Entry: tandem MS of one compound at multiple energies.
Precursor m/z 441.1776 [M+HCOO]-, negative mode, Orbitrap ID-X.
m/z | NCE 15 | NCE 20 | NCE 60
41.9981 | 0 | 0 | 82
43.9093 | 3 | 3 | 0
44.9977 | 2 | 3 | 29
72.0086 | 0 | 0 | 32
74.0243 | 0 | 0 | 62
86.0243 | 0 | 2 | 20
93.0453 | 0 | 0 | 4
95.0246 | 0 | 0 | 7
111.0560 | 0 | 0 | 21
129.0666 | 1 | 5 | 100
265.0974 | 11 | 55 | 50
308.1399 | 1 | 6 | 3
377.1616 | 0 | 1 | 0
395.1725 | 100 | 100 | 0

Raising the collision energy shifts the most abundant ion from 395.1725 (C21H23N4O4-) to 129.0666 (C5H9N2O2-).
- Write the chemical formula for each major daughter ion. 395.1725 C21H23N4O4-; 265.0974 C16H13N2O2-; 129.0666 C5H9N2O2-; 111.0560 C5H7N2O-; 86.0243 C3H4NO2-; 74.0243 C2H4NO2-; 72.0086 C2H2NO2-; 41.9981 CNO-
- Elemental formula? C21H24N4O4
- 2D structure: Cc1ccc(C(=O)Nc2cccc(CNC(=O)N3CCOC(C(N)=O)C3)c2)cc1
